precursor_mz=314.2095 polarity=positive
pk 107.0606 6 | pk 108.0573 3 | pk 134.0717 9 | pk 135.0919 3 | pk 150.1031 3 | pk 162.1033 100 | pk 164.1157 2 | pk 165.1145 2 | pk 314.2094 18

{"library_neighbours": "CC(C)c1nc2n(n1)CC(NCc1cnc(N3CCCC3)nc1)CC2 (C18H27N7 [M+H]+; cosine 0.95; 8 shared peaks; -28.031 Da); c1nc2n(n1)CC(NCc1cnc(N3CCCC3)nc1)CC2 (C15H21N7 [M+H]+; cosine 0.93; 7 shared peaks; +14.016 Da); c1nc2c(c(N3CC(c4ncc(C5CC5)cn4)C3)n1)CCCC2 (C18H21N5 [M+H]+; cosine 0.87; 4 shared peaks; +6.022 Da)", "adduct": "[M+H]+", "formula": "C16H23N7", "smiles": "Cc1nc2n(n1)CC(NCc1cnc(N3CCCC3)nc1)CC2", "instrument": "Bruker timsTOF Pro 2", "collision_energy": "stepped 20/40/60 eV", "ccs": "171.8"}
